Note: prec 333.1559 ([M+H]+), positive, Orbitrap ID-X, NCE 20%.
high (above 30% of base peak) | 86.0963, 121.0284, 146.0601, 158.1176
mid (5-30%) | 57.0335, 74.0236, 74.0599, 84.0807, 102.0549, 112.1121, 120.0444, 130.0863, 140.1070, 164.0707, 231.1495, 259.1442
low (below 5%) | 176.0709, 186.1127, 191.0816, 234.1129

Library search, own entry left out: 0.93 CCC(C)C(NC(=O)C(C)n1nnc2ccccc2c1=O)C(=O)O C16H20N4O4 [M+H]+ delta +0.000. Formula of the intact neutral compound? C16H20N4O4. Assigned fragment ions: 158.1176 C8H16NO2+, 140.1070 C8H14NO+, 121.0284 C7H5O2+, 112.1121 C7H14N+, 102.0549 C4H8NO2+, 86.0963 C5H12N+, 74.0599 C3H8NO+, 74.0236 C2H4NO2+. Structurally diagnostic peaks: 86.0963 = leucine/isoleucine immonium. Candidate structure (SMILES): CC(C)CC(NC(=O)C(C)n1nnc2ccccc2c1=O)C(=O)O.
